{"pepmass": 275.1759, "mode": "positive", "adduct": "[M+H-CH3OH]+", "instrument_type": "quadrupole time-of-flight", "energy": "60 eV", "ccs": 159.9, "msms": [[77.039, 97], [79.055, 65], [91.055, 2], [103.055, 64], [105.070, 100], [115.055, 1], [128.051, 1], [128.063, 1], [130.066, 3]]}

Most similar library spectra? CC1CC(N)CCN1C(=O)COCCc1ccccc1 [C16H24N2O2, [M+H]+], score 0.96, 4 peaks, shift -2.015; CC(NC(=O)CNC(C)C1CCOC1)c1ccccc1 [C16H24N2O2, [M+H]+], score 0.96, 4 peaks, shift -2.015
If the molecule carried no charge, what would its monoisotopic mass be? 306.1943
Candidate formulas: C17H26N2O3 (+1.6 ppm), C11H27N6O2P (+5.0 ppm), C15H23FN6 (-6.5 ppm), C17H29ClF2 (+7.4 ppm), C15H25F3N2O (+9.6 ppm); 14 CHNOPSFCl formulas within 10 ppm
Deduce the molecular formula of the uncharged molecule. C17H26N2O3
What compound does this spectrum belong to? 3-[(2-hydroxycyclopentyl)methyl]-1-[1-(3-methoxyphenyl)propan-2-yl]urea
Candidate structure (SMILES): COc1cccc(CC(C)NC(=O)NCC2CCCC2O)c1
